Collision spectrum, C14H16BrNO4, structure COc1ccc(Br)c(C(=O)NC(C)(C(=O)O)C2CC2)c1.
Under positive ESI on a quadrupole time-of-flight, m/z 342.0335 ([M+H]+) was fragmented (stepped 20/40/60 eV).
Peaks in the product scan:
Major:
212.9549 [C8H6BrO2+]
Moderate:
78.0468 [C6H6+]	154.9494 [C6H4Br+]	169.9367 [C6H3BrO+]	184.9599 [C7H6BrO+]	229.9816 [C8H9BrNO2+]	296.0273 [C13H15BrNO2+]	342.0341 [C14H17BrNO4+]
Minor:
84.0811 [C5H10N+]	108.0575 [C7H8O+]	156.9656 [C6H6Br+]	171.9518 [C6H5BrO+]	186.9750 [C7H8BrO+]
